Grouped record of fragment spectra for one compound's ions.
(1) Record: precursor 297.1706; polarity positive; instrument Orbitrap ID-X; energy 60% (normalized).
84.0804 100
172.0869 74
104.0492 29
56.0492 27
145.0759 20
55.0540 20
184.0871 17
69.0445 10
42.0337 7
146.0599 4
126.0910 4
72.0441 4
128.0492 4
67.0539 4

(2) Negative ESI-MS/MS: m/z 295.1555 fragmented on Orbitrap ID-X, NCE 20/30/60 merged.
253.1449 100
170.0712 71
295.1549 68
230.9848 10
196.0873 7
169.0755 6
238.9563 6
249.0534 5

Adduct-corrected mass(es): 296.1633 from 297.1706 as [M+H]+; 296.1628 from 295.1555 as [M-H]-.
Based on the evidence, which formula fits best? C17H20N4O. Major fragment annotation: from the [M+H]+ precursor, 172.0869 C10H10N3+; 145.0759 C9H9N2+; 84.0804 C5H10N+; 56.0492 C3H6N+; 55.0540 C4H7+. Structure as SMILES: CC(=O)N1CCC(Nc2cc(-c3ccccc3)ncn2)CC1.
